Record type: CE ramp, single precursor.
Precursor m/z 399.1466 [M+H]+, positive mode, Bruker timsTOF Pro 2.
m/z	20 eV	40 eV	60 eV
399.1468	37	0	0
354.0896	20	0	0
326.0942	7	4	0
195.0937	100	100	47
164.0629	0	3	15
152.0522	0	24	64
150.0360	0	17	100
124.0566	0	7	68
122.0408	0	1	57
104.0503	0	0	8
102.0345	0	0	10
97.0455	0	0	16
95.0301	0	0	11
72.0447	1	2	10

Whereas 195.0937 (C10H12FN2O+) is the most intense fragment under gentle conditions, 150.0360 (C8H5FNO+) prevails under harsh ones.
Q: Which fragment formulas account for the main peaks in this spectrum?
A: 354.0896 C18H13FN3O4+, 195.0937 C10H12FN2O+, 164.0629 C8H7FN3+, 152.0522 C8H7FNO+, 150.0360 C8H5FNO+, 124.0566 C7H7FN+, 122.0408 C7H5FN+, 97.0455 C6H6F+
Q: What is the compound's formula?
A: C20H19FN4O4
Q: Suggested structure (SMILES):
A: CN(C)C(=O)c1cc(NCc2noc(C3COc4ccccc4O3)n2)ccc1F
